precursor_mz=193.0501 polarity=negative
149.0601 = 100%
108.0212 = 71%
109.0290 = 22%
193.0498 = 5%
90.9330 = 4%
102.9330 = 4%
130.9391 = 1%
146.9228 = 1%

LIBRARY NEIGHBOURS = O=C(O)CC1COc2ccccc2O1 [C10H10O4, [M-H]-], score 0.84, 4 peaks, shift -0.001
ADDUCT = [M-H]-
FORMULA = C10H10O4
FRAGMENTS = 149.0601 C9H9O2-; 109.0290 C6H5O2-; 108.0212 C6H4O2-
GROUPS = carboxylic acid, benzene ring
SMILES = C(=O)(O)C1Oc2ccccc2OC1C
INSTRUMENT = Orbitrap ID-X
COLLISION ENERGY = NCE 20
